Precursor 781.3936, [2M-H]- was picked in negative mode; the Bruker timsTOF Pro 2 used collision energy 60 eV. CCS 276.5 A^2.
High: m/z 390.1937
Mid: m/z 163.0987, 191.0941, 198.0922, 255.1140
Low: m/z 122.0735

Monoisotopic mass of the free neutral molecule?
391.2008
Identify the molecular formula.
C22H25N5O2
Major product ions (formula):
390.1937 C22H24N5O2-; 255.1140 C15H15N2O2-; 198.0922 C13H12NO-; 191.0941 C9H11N4O-; 163.0987 C8H11N4-
Count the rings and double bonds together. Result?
13
Inferred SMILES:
Cc1cccc(Oc2ccc(NC(=O)CN3CCCC(c4nnc[nH]4)C3)cc2)c1
Compound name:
N-[4-(3-methylphenoxy)phenyl]-2-[3-(4H-1,2,4-triazol-3-yl)piperidin-1-yl]acetamide
